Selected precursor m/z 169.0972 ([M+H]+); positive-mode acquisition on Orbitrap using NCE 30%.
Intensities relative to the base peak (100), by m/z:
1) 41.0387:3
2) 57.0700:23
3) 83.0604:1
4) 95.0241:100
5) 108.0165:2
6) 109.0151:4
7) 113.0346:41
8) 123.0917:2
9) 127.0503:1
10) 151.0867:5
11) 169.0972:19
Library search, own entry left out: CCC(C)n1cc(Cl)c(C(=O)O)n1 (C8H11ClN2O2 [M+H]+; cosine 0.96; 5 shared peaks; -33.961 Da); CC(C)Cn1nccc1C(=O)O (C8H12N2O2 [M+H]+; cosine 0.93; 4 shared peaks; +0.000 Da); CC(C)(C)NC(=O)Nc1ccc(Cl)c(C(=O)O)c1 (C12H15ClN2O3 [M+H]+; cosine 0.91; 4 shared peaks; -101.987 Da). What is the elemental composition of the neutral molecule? C8H12N2O2. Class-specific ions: 57.0700 = butyl cation. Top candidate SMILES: c1cc(C(=O)O)nn1C(C)CC.
